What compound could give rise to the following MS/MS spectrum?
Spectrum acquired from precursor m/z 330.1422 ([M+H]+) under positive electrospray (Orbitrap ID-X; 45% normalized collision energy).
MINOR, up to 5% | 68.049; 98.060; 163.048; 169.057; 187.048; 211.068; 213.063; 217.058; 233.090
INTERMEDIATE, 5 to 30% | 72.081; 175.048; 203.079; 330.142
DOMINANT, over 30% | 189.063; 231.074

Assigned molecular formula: C15H18F3N3O2
Write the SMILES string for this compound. O=C(C1CN(c2cccc(C(F)(F)F)n2)CCO1)N1CCCC1
